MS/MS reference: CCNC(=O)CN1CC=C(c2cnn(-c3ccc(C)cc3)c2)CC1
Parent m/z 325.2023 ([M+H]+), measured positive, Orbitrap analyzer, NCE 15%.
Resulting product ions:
58.0649 | 0.021
115.0863 | 0.271
211.1230 | 1.000
223.1231 | 0.086
325.2025 | 0.051
